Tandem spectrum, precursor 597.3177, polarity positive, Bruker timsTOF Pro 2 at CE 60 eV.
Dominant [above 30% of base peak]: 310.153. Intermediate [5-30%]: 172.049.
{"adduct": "[2M+Na]+", "formula": "C16H21N3O2", "groups": "pyridine", "name": "3-[5-(4,4-dimethylcyclohexyl)-1,2,4-oxadiazol-3-yl]-6-methyl-1,2-dihydropyridin-2-one", "smiles": "Cc1ccc(-c2noc(C3CCC(C)(C)CC3)n2)c(=O)[nH]1"}
